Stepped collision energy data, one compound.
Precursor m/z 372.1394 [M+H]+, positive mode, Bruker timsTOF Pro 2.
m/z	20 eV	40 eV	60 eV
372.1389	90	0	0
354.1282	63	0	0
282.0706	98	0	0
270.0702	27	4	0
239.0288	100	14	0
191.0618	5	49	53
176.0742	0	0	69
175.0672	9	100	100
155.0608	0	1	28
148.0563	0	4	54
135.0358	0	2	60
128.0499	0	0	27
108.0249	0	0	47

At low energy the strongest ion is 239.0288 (C10H8FN2O2S+), but at high energy 175.0672 (C10H8FN2+) outgrows it.
FRAGMENTS	354.1282 C16H21FN3O3S+, 282.0706 C12H13FN3O2S+, 270.0702 C11H13FN3O2S+, 239.0288 C10H8FN2O2S+, 175.0672 C10H8FN2+, 155.0608 C10H7N2+
FORMULA	C16H22FN3O4S
NAME	2-methyl-2-{[N-methyl-3-fluoro-4-(4-methyl-1H-pyrazol-1-yl)benzenesulfonamido]methyl}propane-1,3-diol
SMILES	Cc1cnn(-c2ccc(S(=O)(=O)N(C)CC(C)(CO)CO)cc2F)c1
